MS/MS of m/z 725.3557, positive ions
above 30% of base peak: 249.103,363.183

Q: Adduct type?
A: [2M+H]+
Q: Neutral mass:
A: 362.1743
Q: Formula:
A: C21H22N4O2
Q: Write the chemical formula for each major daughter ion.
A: 363.183 C21H23N4O2+; 249.103 C16H13N2O+
Q: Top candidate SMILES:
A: Cc1ccc(C)c(-n2cnc3cc(C(=O)NC4CC(C(N)=O)C4)ccc32)c1
Q: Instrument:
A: Bruker timsTOF Pro 2
Q: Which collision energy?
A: 20/40/60 eV combined
Q: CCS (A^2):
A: 275.5
